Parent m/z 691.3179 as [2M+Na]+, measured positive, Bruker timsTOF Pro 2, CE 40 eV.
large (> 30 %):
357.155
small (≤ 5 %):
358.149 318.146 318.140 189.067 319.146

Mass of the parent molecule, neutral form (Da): 334.1641. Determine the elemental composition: C16H22N4O4. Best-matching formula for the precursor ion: C32H44N8NaO8+. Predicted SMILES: C(CN(C(=O)Cn1c(=O)n(C)c2ccccc21)C(C)C(N)=O)OC.
